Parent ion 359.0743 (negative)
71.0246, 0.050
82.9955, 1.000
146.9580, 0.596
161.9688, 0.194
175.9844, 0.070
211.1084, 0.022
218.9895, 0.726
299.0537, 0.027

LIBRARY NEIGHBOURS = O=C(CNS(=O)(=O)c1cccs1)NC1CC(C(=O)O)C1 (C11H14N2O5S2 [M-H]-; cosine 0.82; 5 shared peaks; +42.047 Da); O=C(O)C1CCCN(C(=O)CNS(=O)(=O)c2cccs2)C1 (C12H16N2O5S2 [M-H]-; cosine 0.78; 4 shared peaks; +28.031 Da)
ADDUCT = [M-H]-
FORMULA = C14H20N2O5S2
FRAGMENTS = 218.9895 C6H7N2O3S2-, 146.9580 C4H3O2S2-, 82.9955 C4H3S-
SMILES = O=C(O)CC1(NC(=O)CNS(=O)(=O)c2cccs2)CCCCC1
INSTRUMENT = Bruker timsTOF Pro 2
COLLISION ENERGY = 40 eV
CCS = 177.4
